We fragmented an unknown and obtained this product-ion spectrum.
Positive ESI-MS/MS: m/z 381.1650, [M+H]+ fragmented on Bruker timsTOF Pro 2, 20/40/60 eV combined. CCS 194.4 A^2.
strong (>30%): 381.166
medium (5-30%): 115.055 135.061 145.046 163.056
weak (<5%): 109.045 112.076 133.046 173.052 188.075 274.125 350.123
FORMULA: C19H25FN2O3S
SMILES: c1(C2CC2C(=O)N2CCOC3(CCS(=O)(=NC)CC3)C2)cccc(F)c1
